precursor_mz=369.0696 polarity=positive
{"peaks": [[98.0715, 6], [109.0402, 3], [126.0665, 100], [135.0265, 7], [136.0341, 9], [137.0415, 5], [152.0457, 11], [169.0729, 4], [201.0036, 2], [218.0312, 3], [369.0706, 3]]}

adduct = [M+H]+
neutral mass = 368.0613
candidate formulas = C14H16N4O4S2 (+2.8 ppm), C9H22FN2O6PS2 (-4.8 ppm), C18H16Cl2F2N2 (-9.6 ppm); 177 CHNOPSFCl formulas within 10 ppm
formula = C14H16N4O4S2
fragments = 152.0457 C6H6N3O2+, 137.0415 C8H9S+, 135.0265 C8H7S+, 126.0665 C5H8N3O+, 98.0715 C4H8N3+
smiles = CC1CC(NC(=O)Nc2nccn(C)c2=O)c2ccsc2S1(=O)=O
instrument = Bruker timsTOF Pro 2
collision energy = stepped 20/40/60 eV
ccs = 184.8
